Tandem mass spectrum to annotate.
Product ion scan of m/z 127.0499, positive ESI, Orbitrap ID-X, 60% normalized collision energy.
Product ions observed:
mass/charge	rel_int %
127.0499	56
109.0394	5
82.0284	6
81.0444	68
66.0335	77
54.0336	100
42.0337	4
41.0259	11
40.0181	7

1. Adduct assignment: [M+H]+
2. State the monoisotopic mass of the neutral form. 126.0429
3. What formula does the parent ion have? C5H7N2O2+
4. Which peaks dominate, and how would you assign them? 109.0394 C5H5N2O+; 81.0444 C4H5N2+; 66.0335 C4H4N+
5. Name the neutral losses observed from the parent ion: H2O (water) to 109.0394, CH2O2 (formic acid (or H2O + CO)) to 81.0444
6. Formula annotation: C5H6N2O2
7. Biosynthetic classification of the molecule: Alkaloids > Histidine alkaloids
8. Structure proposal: n1cc(C(=O)O)[nH]c1C
9. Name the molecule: 2-Methyl-1H-imidazole-4-carboxylic acid
